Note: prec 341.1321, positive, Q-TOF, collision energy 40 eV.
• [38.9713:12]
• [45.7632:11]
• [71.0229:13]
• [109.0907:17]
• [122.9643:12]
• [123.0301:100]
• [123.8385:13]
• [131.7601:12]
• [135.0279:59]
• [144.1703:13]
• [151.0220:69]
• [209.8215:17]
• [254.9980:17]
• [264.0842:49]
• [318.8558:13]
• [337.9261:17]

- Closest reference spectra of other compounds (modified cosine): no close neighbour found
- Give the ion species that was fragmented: [M+H]+
- Which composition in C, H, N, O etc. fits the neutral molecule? C19H20N2O2S
- What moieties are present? amide; thioether; benzene ring
- Top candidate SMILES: CNC(=O)CN(C(=O)C1CSc2ccccc21)c1ccccc1C
